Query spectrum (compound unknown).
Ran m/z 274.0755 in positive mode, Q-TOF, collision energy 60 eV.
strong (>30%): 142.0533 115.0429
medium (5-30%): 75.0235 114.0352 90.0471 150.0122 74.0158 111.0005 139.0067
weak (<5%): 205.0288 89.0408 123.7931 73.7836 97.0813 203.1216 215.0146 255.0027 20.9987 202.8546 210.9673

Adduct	[M+H-CH3OH]+
Precursor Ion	C14H13ClN3O+
Formula	C15H16ClN3O2
Smiles	COCC1(NC(=O)c2ccn(-c3ccc(Cl)cc3)n2)CC1
